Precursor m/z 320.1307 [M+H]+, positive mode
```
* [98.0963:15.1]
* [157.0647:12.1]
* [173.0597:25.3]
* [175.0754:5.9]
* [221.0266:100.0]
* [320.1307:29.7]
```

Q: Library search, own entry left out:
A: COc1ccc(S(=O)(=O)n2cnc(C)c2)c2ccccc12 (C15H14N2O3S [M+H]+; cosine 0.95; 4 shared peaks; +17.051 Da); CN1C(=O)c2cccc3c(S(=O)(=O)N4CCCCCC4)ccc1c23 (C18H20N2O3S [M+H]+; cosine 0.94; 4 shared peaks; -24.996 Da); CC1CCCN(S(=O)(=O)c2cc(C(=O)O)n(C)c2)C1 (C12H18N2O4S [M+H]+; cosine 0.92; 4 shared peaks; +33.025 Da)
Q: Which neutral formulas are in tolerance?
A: C12H21F4NO2S (+1.6 ppm), C17H21NO3S (-2.5 ppm), C11H20F3NO6 (-2.7 ppm), C8H20F2N5O4P (+4.2 ppm); 20 CHNOPSFCl formulas within 5 ppm
Q: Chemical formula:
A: C17H21NO3S
Q: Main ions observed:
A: 221.0266 C11H9O3S+, 157.0647 C11H9O+, 98.0963 C6H12N+
Q: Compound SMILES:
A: COc1ccc(S(=O)(=O)N2CCCC(C)C2)c2ccccc12
Q: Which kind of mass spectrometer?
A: Orbitrap ID-X
Q: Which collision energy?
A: NCE 20
